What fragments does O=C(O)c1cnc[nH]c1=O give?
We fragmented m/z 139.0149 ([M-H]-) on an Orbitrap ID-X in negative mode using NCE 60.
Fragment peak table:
#peak_mz  Abundance
95.0245  100
41.0028  66
41.9981  21
